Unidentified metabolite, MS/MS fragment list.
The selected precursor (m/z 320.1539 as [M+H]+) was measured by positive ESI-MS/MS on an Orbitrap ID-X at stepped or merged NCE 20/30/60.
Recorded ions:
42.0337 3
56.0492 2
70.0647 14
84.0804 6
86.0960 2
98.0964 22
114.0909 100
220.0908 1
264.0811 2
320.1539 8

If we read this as [M+H]+, the neutral should be 320.1539 - 1.0073 = 319.1466 Da.
Taking C15H21N5OS from the 16 candidates at 5 ppm (-0.2 ppm error, RDBE 8).
Annotated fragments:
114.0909 C6H12NO+, loss of C9H10N4S
98.0964 C6H12N+, loss of C9H10N4OS
84.0804 C5H10N+, loss of C10H12N4OS
70.0647 C4H8N+, loss of C11H14N4OS
42.0337 C2H4N+, loss of C13H18N4OS
Candidate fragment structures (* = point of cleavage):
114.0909 *CCN1CCOCC1
The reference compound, O1CCN(CCSc2nnc(-c3ccc(C)cc3)n2N)CC1, has the formula C15H21N5OS.
